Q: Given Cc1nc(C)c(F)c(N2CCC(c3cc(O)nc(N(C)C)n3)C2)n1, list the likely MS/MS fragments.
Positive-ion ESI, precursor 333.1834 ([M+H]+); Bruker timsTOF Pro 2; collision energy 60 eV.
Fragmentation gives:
71.0610 12
92.0500 20 C6H6N+
93.0575 12
94.0655 20
113.0513 14 C5H6FN2+
120.0449 13 C7H6NO+
122.0608 49
125.0515 82 C6H6FN2+
127.0666 13 C6H8FN2+
142.0782 22 C6H9FN3+
147.0560 32 C8H7N2O+
154.0781 100 C7H9FN3+
177.0840 12 C10H10FN2+
203.0858 13
216.0937 15
217.1006 13
218.1093 100
220.1251 42
221.1226 16
246.1050 24
CCS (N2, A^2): 179.6
